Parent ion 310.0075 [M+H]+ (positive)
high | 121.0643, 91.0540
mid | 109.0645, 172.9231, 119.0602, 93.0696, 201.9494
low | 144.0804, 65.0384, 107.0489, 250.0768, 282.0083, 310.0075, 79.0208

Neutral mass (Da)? 309.0001
Formula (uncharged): C13H12BrNO3
Exercise: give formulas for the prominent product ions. 121.0643 C8H9O+, 109.0645 C7H9O+, 91.0540 C7H7+
Can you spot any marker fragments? 91.0540 = benzyl/tropylium
Structure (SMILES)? c1cc(C(=O)NCc2ccccc2OC)oc1Br
Instrument: Orbitrap ID-X
Energy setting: merged NCE 15/20/60
